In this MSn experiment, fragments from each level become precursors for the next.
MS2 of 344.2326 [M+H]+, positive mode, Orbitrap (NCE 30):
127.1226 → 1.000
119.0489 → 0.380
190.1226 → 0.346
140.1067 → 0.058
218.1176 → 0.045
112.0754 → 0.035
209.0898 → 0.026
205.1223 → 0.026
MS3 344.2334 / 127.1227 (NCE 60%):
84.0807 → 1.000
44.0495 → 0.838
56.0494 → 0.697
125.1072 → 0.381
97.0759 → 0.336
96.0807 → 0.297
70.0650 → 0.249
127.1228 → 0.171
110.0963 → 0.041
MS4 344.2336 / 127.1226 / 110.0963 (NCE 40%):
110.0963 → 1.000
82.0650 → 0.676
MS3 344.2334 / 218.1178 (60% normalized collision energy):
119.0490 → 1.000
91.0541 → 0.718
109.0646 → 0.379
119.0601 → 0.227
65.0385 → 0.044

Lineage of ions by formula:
C20H30N3O2+, minus C13H15NO2 gives C7H15N2+, minus H3N gives C7H12N+
C20H30N3O2+, minus C7H14N2 gives C13H16NO2+
1. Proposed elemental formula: C20H29N3O2
2. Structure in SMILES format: Cc1ccc(C(=O)NC(C(=O)N2CCN3CCCC3C2)C(C)C)cc1
